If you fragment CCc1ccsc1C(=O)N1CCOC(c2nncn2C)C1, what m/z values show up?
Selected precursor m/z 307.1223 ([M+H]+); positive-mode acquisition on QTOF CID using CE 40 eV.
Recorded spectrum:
<MZ>141.018 139.022 121.011 111.027 97.011 77.038</MZ>
<height>5 100 3 15 6 4</height>
CCS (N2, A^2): 165.5
